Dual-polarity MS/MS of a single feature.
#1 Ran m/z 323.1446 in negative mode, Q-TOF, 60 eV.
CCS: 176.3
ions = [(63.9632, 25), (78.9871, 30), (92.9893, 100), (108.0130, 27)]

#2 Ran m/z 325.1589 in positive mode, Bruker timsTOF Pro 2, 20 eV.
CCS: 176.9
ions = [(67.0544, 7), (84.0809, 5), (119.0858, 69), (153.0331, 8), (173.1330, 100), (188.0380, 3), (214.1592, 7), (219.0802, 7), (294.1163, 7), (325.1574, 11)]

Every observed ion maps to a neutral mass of 324.1519 from 323.1446 as [M-H]-; 324.1516 from 325.1589 as [M+H]+.
1. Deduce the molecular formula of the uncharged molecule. C16H24N2O3S
2. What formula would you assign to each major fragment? from the [M+H]+ precursor, 214.1592 C15H20N+; 173.1330 C13H17+; 153.0331 C3H9N2O3S+; 119.0858 C9H11+; 67.0544 C5H7+
3. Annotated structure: CNS(=O)(=O)CC(=O)NCC1(c2ccc(C)c(C)c2)CCC1
4. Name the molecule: N-{[1-(3,4-dimethylphenyl)cyclobutyl]methyl}-2-(methylsulfamoyl)acetamide
